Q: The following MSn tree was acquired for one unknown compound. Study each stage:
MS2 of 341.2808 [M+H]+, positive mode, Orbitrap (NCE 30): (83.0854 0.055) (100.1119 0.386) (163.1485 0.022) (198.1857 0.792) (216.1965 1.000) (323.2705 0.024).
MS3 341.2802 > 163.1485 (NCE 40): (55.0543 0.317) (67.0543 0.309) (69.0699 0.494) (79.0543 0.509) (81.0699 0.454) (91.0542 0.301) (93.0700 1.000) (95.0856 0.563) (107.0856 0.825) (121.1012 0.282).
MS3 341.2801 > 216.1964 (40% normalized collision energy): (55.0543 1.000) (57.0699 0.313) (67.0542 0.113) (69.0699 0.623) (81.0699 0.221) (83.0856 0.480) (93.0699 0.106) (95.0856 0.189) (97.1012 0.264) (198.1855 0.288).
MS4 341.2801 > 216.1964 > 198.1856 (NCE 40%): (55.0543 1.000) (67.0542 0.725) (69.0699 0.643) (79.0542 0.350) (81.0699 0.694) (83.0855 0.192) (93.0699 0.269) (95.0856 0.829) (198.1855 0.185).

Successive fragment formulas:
C19H37N2O3+ -(C7H18N2O3)-> C12H19+
C19H37N2O3+ -(C7H11NO)-> C12H26NO2+ -(H2O)-> C12H24NO+
FORMULA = C19H36N2O3
CLASS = Fatty acids and conjugates
SMILES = O=C(O)CCCCCCCCCCCNC(=O)NC1CCCCC1
NAME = CUDA
